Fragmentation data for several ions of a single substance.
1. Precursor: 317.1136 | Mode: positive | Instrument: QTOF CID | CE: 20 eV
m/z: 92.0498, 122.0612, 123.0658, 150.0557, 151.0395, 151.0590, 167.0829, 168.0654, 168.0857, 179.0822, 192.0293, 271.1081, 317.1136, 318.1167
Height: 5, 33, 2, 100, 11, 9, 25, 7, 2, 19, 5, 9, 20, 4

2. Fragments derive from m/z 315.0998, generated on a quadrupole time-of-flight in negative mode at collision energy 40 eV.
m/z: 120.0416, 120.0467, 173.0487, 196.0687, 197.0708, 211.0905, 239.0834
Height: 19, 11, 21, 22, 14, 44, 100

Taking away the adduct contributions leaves 316.1063 from 317.1136 as [M+H]+, 316.1071 from 315.0998 as [M-H]-.
What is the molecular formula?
C16H16N2O5
Major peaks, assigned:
from the [M-H]- precursor, 239.0834 C14H11N2O2-; 211.0905 C13H11N2O-; 173.0487 C10H7NO2-; 120.0467 C7H6NO-
Candidate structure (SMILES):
COc1cc(C)cnc1C(=O)N1CCc2occc2C1C(=O)O
